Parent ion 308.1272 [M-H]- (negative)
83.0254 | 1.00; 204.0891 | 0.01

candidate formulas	C9H20ClF4N5 (+0.5 ppm), C12H16FN7O2 (-1.5 ppm), C7H16F5N7O (+2.7 ppm), C19H19NO3 (-6.5 ppm); 34 CHNOPSFCl formulas within 10 ppm
formula	C12H16FN7O2
fragments	83.0254 C3H3N2O-
groups	amide, tertiary amine, pyrrolidine
smiles	Cc1nc(CN2CC(F)CC2CNC(=O)c2c[nH]nn2)no1
instrument	Bruker timsTOF Pro 2
collision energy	40 eV
ccs	168.0
